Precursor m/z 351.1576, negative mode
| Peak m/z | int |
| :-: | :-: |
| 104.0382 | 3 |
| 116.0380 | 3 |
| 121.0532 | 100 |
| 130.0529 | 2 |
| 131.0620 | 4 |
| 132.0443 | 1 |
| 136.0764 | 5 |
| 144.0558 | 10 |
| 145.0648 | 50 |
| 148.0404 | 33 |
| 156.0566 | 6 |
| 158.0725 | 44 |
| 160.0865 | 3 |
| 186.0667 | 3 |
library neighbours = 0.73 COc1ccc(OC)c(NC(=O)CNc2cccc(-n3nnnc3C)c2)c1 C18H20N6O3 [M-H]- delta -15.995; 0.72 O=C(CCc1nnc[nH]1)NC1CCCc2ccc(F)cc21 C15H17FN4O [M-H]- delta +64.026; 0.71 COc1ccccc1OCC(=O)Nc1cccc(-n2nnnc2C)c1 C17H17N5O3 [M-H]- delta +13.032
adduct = [M-H]-
formula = C18H20N6O2
precursor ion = C18H19N6O2-
fragments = 148.0404 C8H6NO2-, 144.0558 C8H6N3-, 136.0764 C8H10NO-, 131.0620 C8H7N2-
smiles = COc1ccc(C)cc1NC(=O)CNc1cccc(-n2nnnc2C)c1
instrument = Bruker timsTOF Pro 2
collision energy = 40 eV
ccs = 192.8
